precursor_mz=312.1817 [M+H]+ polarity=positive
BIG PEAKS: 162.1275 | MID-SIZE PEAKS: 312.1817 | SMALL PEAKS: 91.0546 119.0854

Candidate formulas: C13H26FNO6 (0.0 ppm), C17H21N5O (-0.6 ppm), C17H29NS2 (+0.9 ppm), C9H25N7O3S (+1.5 ppm), C16H25NO5 (+3.7 ppm); 10 CHNOPSFCl formulas within 5 ppm
State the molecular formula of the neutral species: C17H21N5O
Which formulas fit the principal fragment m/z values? 162.1275 C11H16N+
How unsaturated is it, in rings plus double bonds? 10
Identify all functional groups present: tertiary amine, benzene ring
Structure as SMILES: CC(CN(C)Cc1nnc2c(=O)n(C)ccn12)c1ccccc1
Instrument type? Orbitrap ID-X
Energy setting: 15% (normalized)
